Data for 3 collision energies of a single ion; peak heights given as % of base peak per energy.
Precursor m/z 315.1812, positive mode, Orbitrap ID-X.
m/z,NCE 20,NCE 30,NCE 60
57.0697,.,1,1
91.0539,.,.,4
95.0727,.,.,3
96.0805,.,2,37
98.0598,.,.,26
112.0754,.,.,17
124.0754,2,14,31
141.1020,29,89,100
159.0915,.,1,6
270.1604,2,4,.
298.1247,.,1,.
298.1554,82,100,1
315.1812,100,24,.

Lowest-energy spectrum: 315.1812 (C17H23N4O2+) on top. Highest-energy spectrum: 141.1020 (C7H13N2O+) on top.
Adduct	[M+H]+
Fragments	298.1554 C17H20N3O2+; 141.1020 C7H13N2O+; 124.0754 C7H10NO+; 112.0754 C6H10NO+; 98.0598 C5H8NO+; 96.0805 C6H10N+
Formula	C17H22N4O2
Smiles	N1=CCC(c2ccccc2)N1C(=O)CN1CCC(C(N)=O)CC1
